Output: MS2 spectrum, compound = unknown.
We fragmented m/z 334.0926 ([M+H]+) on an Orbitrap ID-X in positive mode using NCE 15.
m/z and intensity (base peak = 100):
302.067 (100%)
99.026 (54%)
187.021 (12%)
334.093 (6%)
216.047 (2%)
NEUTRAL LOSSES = CH4O (methanol) to 302.067
FORMULA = C17H19NO2S2
GROUPS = amide, methoxy, thioether, benzene ring, thiophene
SMILES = COC1(CNC(=O)c2ccc(-c3ccsc3)cc2)CCSC1
